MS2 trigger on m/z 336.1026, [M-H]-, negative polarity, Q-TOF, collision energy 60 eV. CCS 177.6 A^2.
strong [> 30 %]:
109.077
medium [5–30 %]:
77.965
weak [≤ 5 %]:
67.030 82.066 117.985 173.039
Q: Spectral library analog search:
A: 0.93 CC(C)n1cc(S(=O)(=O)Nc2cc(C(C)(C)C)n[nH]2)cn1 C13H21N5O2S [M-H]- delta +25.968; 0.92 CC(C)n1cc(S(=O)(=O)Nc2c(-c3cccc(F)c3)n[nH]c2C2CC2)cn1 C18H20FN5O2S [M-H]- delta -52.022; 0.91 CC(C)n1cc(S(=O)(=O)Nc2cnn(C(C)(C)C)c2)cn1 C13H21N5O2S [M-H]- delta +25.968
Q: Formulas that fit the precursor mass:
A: C15H19N3O4S (+0.7 ppm), C17H20ClNO4 (+5.3 ppm), C15H22ClF2NOS (+6.0 ppm); 67 CHNOPSFCl formulas within 10 ppm
Q: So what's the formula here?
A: C15H19N3O4S
Q: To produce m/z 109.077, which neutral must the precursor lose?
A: C9H9NO4S
Q: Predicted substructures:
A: carboxylic acid, sulfonamide, benzene ring, pyrazole
Q: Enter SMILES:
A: CC(C)n1cc(S(=O)(=O)NC(Cc2ccccc2)C(=O)O)cn1
